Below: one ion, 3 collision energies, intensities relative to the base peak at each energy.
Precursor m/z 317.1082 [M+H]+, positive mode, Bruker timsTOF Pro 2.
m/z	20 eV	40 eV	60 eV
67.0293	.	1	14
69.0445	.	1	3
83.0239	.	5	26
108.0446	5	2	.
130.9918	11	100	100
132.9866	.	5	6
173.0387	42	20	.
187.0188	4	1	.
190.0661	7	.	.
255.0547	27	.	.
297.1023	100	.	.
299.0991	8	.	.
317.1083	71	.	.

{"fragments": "297.1023 C12H17N4O3S+; 255.0547 C9H11N4O3S+; 83.0239 C3H3N2O+; 67.0293 C3H3N2+", "formula": "C12H17FN4O3S", "smiles": "CC(C)n1cc(S(=O)(=O)Nc2cc(C(C)(C)F)on2)cn1"}
